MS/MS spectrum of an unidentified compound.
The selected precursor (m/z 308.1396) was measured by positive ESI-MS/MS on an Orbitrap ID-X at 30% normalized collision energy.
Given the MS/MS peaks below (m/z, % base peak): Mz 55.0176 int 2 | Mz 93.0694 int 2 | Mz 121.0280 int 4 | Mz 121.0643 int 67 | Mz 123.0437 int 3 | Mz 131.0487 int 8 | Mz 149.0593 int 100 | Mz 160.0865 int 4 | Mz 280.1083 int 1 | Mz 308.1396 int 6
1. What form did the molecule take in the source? [M+H]+
2. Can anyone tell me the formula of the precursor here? C18H18N3O2+
3. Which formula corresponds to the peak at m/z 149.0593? C9H9O2+
4. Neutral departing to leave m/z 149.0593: C9H9N3
5. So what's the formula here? C18H17N3O2
6. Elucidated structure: CCOc1ccccc1C(=O)Nc1ccc(-c2ccn[nH]2)cc1
7. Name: 2-ethoxy-N-[4-(1H-pyrazol-3-yl)phenyl]benzamide
